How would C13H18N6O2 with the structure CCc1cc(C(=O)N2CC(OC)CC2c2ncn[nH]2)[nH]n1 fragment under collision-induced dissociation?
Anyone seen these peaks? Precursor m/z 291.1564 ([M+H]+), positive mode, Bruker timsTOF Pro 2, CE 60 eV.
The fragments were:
80.037 (2, C4H4N2+), 108.032 (7), 120.056 (6, C6H6N3+), 123.056 (100, C6H7N2O+)
Collision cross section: 166.0
